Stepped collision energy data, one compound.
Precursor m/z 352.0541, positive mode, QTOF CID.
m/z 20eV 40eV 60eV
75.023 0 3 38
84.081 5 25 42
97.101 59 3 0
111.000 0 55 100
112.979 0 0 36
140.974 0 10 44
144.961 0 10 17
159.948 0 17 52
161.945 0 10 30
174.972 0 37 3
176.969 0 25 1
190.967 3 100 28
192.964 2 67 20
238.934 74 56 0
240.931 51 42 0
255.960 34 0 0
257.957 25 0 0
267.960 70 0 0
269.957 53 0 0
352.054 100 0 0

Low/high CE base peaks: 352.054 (C14H20Cl2NO3S+) / 111.000 (C6H4Cl+).
Determine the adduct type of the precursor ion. [M+H]+. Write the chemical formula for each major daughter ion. 267.960 C8H8Cl2NO3S+; 255.960 C7H8Cl2NO3S+; 238.934 C7H5Cl2O3S+; 174.972 C7H5Cl2O+; 159.948 C6H2Cl2O+; 144.961 C6H3Cl2+; 111.000 C6H4Cl+; 97.101 C7H13+. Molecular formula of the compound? C14H19Cl2NO3S. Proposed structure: CCC1CCCCN1S(=O)(=O)c1ccc(Cl)c(Cl)c1OC. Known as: 1-(3,4-dichloro-2-methoxybenzenesulfonyl)-2-ethylpiperidine.
